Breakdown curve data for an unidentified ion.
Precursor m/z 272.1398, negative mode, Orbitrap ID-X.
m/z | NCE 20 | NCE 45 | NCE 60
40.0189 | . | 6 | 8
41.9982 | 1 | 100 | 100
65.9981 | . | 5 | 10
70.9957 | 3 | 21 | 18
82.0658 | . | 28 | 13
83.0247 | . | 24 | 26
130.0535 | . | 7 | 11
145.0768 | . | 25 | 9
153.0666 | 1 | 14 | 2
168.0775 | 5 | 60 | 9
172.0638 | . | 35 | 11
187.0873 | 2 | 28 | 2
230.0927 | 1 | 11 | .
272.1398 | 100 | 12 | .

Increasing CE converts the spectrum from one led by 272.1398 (C15H18N3O2-) to one led by 41.9982 (CNO-).
adduct	[M-H]-
formula	C15H19N3O2
name	Mavacamten
smiles	CC(Nc1cc(=O)n(C(C)C)c(=O)[nH]1)c1ccccc1
